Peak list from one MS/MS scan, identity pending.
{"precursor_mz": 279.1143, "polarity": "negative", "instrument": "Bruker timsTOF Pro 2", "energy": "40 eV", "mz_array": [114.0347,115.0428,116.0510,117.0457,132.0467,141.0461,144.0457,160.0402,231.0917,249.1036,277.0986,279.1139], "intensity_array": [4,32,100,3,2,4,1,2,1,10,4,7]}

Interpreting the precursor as [M-H]- gives M = 279.1143 + 1.0073, i.e. 280.1216 Da.
We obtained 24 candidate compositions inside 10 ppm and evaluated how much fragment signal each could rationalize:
C17H16N2O2 +1.4 ppm, 99%
C14H17FN2O3 -2.7 ppm, 99%
C7H14F2N8O2 +2.8 ppm, 98%
Equal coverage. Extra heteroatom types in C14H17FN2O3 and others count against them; C17H16N2O2 stands (+1.4 ppm, RDBE 11).
Peak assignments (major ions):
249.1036 C16H13N2O-, loss of formaldehyde (CH2O)
141.0461 C9H5N2-, loss of C8H10O2
116.0510 C8H6N-, loss of C9H9NO2
115.0428 C8H5N-, loss of C9H10NO2
114.0347 C8H4N-, loss of C9H11NO2
Which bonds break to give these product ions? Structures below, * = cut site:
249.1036 *c1cccc(CNC(=O)c2ccc3cc[nH]c3c2)c1
116.0510 *c1ccc2cc[nH]c2c1
115.0428 *c1ccc2cc[nH]c2c1
114.0347 *c1ccc2cc[nH]c2c1
Match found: C17H16N2O2 / O=C(NCc1cccc(CO)c1)c1ccc2cc[nH]c2c1
